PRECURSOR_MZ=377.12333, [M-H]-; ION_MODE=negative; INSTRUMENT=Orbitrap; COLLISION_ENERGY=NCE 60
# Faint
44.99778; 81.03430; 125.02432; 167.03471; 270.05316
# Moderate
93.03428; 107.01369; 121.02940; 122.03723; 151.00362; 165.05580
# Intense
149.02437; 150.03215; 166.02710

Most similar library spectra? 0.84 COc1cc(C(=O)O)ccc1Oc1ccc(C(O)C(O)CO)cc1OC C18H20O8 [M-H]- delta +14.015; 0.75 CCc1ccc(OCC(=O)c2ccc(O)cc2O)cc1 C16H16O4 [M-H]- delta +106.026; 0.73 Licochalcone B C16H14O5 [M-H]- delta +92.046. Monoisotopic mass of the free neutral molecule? 378.1315. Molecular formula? C19H22O8. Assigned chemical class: Lignans, neolignans and related compounds. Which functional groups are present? ester, phenol, alcohol, methoxy, benzene ring. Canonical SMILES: Oc1ccc(C(O)C(CO)Oc2ccc(C(=O)OC)cc2OC)cc1OC.
